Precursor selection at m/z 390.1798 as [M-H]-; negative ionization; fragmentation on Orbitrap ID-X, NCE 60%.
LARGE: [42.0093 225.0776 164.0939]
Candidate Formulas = C19H21N9O (+0.4 ppm), C11H22F5N9O (+0.8 ppm), C13H31FN3O7P (-3.3 ppm), C17H26N7O2P (-3.8 ppm), C19H29F3NO2P (-4.4 ppm); 40 CHNOPSFCl formulas within 5 ppm
Formula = C19H21N9O
Smiles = CC1=C(C(=O)Nc2cccc(-c3n[nH]c(C4CC4)n3)c2)C(C)n2nnnc2N1C
